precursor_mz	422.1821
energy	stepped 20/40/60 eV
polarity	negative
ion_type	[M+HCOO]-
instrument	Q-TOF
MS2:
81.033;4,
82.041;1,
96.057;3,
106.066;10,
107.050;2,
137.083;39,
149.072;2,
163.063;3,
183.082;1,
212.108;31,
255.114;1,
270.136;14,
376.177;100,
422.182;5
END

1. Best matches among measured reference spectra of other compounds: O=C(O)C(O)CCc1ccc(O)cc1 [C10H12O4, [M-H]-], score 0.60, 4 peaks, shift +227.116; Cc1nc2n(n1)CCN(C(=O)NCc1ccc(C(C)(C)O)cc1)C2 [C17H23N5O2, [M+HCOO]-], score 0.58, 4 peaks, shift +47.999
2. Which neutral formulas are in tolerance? C16H31F4NS2 (+1.3 ppm), C21H23N5O2 (-3.4 ppm), C13H27ClF3N5O2 (+8.9 ppm); 59 CHNOPSFCl formulas within 10 ppm
3. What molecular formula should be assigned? C21H23N5O2
4. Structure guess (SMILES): Cc1cccc(Oc2ccccc2CNC(=O)NC2CCc3ncnn3C2)c1
5. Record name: 1-{[2-(3-methylphenoxy)phenyl]methyl}-3-{5H,6H,7H,8H-[1,2,4]triazolo[1,5-a]pyridin-6-yl}urea
